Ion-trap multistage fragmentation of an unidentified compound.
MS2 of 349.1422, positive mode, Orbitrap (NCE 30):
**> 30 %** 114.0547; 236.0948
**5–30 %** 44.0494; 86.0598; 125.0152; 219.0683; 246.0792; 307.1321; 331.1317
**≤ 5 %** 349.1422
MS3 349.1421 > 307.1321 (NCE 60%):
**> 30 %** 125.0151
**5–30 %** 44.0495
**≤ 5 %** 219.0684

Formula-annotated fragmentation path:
C17H22ClN4O2+ -(C2H2O)-> C15H20ClN4O+
Q: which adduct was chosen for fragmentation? [M+H]+. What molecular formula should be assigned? C17H21ClN4O2. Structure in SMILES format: CN(CC(=O)NCCc1cn(Cc2ccc(Cl)cc2)cn1)C(C)=O.
